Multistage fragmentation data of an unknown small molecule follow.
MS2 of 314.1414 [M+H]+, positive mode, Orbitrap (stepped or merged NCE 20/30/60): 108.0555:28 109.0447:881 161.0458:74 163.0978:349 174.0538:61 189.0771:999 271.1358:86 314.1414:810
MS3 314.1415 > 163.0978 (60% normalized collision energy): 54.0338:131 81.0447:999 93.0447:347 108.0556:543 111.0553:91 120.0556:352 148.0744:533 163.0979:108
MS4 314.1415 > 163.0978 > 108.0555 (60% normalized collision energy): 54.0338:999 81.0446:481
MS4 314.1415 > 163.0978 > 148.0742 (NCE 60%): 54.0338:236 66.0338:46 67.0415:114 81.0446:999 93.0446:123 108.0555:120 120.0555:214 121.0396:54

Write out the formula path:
C16H17FN5O+ -(C8H6FNO)-> C8H11N4+ -(C3H5N)-> C5H6N3+
C16H17FN5O+ -(C8H6FNO)-> C8H11N4+ -(CH3)-> C7H8N4+
1. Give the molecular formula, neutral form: C16H16FN5O
2. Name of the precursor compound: 3-{2-ETHYL-[1,2,4]TRIAZOLO[1,5-A]PYRIDIN-8-YL}-1-[(4-FLUOROPHENYL)METHYL]UREA
3. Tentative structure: CCc1nc2c(NC(=O)NCc3ccc(F)cc3)cccn2n1
